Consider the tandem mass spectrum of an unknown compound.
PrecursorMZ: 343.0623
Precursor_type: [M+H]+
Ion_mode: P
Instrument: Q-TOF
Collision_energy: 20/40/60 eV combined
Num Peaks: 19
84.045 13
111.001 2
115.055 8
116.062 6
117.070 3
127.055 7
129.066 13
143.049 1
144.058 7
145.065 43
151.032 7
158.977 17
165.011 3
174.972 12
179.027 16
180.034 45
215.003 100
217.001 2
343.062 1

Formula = C15H16Cl2N2O3
Smiles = O=C1CCC(C(=O)NC2CCCOc3c2ccc(Cl)c3Cl)N1
